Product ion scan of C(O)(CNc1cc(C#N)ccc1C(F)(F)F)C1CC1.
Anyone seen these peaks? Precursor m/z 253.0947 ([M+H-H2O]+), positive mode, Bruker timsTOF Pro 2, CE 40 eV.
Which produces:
[
197.032;34
193.077;21
192.068;26
191.043;37
185.052;20
179.042;26
177.027;19
170.022;100
165.043;11
159.036;13
155.061;13
152.031;50
]
